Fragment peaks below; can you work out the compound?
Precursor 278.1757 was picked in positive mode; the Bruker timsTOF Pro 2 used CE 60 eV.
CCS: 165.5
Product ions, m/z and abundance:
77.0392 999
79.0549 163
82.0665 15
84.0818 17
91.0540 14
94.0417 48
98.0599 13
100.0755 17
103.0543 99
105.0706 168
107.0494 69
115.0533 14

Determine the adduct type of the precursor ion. [M+H]+
Anyone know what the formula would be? C16H23NO3
Inferred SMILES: OC(COc1ccccc1)CN1CCOCC1C1CC1
